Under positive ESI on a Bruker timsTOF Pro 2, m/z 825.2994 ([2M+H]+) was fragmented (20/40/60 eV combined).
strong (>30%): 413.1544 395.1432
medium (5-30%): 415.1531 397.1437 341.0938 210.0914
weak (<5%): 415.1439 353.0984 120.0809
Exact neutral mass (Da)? 412.1457. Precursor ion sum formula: C44H49N4O8S2+. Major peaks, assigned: 210.0914 C14H12NO+. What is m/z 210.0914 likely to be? C14H12NO+. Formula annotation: C22H24N2O4S. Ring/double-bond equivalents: 12. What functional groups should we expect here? amide; alcohol; sulfonamide; benzene ring; pyrrolidine. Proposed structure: CN(C(=O)c1ccc(S(=O)(=O)N2CC3CC4CC3C2C4O)cc1)c1ccccc1.
